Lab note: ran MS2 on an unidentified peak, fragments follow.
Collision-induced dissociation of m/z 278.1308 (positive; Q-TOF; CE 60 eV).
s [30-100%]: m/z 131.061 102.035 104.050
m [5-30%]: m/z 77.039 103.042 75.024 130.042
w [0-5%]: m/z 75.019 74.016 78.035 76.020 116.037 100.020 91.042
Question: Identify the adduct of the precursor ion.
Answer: [M+H]+
Question: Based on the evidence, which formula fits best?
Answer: C14H16FN3O2
Question: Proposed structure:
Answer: N#Cc1ccc(NCC(=O)N2CC(OCCF)C2)cc1
Question: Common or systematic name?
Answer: 4-({2-[3-(2-fluoroethoxy)azetidin-1-yl]-2-oxoethyl}amino)benzonitrile
